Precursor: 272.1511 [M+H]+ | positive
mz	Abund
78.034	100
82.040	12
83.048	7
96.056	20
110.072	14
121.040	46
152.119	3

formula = C14H17N5O
smiles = O=C(Nc1ccccn1)c1nnc2n1CCCCCC2
instrument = Bruker timsTOF Pro 2
collision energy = 60 eV
ccs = 160.3
